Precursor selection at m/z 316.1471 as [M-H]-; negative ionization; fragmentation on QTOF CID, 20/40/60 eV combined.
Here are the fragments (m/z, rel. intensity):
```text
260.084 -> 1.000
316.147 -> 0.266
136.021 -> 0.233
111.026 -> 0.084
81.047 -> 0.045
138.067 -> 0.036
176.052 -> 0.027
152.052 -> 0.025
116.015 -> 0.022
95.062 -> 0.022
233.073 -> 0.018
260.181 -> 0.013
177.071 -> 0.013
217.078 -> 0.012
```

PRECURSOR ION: C17H19FN3O2-
FORMULA: C17H20FN3O2
RDBE: 9
NAME: N-(7-fluoro-2,2-dimethyl-3,4-dihydro-2H-1-benzopyran-4-yl)-1,3-dimethyl-1H-pyrazole-5-carboxamide
SMILES: Cc1cc(C(=O)NC2CC(C)(C)Oc3cc(F)ccc32)n(C)n1
